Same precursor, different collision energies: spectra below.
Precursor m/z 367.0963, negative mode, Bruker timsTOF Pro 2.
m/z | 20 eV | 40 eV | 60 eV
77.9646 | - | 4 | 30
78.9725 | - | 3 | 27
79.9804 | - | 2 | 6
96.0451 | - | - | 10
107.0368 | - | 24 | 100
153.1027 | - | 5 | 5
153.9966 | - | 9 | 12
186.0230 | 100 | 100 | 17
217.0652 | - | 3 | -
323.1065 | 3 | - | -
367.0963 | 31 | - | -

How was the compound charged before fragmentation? [M-H]-
State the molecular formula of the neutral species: C16H20N2O6S
2D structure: CCC(NS(=O)(=O)c1ccc(C(=O)O)cc1OC)c1c(C)noc1C
